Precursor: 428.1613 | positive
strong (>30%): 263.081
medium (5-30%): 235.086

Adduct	[M+H]+
Candidate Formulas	C18H21N9O2S (+0.3 ppm), C25H21N3O4 (+1.9 ppm), C23H23F2N3OS (+2.4 ppm), C18H31Cl2NO6 (+2.8 ppm), C19H23F2N3O6 (-3.4 ppm); 85 CHNOPSFCl formulas within 5 ppm
Formula	C25H21N3O4
Fragments	263.081 C16H11N2O2+; 235.086 C15H11N2O+
Smiles	O=C(Cn1nc(-c2ccc3ccccc3c2)ccc1=O)NC(Cc1ccccc1)C(=O)O
Instrument	Orbitrap ID-X
Collision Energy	NCE 15
